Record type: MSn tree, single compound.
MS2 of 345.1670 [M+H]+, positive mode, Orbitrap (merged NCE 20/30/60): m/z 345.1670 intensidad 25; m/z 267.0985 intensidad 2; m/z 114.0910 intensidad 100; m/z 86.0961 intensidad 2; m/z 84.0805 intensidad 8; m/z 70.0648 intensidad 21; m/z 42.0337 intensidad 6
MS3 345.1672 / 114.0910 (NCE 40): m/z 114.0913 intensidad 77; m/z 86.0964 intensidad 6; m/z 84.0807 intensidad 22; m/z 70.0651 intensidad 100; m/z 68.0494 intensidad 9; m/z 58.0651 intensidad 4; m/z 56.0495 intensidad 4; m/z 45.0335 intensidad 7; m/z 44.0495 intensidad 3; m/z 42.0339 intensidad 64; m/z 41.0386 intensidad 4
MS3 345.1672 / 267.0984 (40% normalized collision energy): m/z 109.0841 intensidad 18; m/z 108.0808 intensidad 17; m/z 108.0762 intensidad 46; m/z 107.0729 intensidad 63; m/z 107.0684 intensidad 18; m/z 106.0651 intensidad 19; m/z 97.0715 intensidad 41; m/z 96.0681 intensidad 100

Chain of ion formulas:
C16H21N6O3+, minus C10H9N5O2 gives C6H12NO+
C16H21N6O3+, minus C3H10O2 gives C13H11N6O+
Provide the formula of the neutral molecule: C16H20N6O3. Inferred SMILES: NC(=O)c1ccc(C(=O)Nc2cnn(CCN3CCOCC3)c2)nc1.
